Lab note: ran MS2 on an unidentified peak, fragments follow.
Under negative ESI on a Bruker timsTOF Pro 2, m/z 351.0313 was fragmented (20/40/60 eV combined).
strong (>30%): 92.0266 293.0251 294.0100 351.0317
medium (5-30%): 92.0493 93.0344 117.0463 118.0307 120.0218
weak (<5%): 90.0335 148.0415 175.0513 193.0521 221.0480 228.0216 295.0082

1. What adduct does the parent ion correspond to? [M-H]-
2. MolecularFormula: C16H14Cl2N2O3
3. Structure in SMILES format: NC(=O)COc1ccc(C(=O)NCc2ccc(Cl)cc2Cl)cc1
